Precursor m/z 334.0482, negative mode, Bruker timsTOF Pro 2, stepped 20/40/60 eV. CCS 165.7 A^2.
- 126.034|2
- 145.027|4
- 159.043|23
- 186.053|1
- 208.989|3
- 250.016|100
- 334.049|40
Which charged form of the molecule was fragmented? [M-H]-. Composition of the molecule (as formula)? C12H12F3N3O3S. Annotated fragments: 250.016 C9H7F3NO2S-; 208.989 C7H4F3O2S-; 145.027 C7H4F3-. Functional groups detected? sulfonamide, benzene ring, trifluoromethyl. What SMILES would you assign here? Cc1noc(C(C)NS(=O)(=O)c2cccc(C(F)(F)F)c2)n1.
